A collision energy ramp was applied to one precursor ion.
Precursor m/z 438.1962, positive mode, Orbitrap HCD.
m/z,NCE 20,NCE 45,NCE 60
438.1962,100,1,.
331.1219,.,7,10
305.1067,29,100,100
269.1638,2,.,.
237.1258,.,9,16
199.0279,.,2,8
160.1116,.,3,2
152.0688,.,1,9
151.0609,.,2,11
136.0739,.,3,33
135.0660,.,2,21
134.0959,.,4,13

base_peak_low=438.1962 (C23H28N5O2S+); base_peak_high=305.1067 (C14H17N4O2S+)
{"adduct": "[M+H]+", "fragments": "305.1067 C14H17N4O2S+; 136.0739 C6H8N4+; 135.0660 C6H7N4+; 134.0959 C9H12N+", "formula": "C23H27N5O2S", "smiles": "Cc1cccc(N2CCN(c3ncc(S(=O)(=O)c4ccc(C)c(C)c4)c(N)n3)CC2)c1"}
